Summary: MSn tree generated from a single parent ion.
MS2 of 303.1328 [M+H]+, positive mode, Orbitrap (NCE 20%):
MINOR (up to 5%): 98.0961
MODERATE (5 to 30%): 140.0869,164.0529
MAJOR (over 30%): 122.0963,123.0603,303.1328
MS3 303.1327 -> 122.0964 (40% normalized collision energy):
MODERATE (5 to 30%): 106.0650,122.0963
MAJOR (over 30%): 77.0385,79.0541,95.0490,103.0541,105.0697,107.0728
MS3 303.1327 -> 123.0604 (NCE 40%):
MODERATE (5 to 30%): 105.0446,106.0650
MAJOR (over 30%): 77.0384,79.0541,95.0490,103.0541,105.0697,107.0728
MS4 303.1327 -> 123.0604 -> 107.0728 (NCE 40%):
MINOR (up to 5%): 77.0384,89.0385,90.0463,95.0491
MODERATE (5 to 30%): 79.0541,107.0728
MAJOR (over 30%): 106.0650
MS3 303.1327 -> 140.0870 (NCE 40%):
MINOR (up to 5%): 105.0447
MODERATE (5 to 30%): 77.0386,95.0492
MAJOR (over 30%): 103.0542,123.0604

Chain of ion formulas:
C17H20FN2S+ -(C9H8FNS)-> C8H12N+
C17H20FN2S+ -(C9H12N2S)-> C8H8F+
C17H20FN2S+ -(C9H9NS)-> C8H11FN+
1. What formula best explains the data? C17H19FN2S
2. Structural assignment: Cc1ccc(C)c(NC(=S)NCCc2ccc(F)cc2)c1
